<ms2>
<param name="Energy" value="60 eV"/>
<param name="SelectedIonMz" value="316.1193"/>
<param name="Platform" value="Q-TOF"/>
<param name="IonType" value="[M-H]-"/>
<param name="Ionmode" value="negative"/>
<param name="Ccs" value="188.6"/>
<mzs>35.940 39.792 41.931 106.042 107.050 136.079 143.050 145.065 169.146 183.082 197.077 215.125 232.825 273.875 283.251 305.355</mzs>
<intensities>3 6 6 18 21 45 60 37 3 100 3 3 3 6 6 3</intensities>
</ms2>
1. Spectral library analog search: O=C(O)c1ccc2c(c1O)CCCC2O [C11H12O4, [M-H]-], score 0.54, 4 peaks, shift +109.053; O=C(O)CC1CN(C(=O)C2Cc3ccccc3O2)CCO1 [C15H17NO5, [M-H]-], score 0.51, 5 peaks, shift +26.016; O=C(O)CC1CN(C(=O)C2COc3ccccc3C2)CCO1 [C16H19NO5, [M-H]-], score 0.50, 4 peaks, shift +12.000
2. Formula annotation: C17H19NO5
3. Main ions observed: 145.065 C10H9O-, 143.050 C10H7O-
4. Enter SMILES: CC(C(=O)N1CCOC(CC(=O)O)C1)c1cc2ccccc2o1
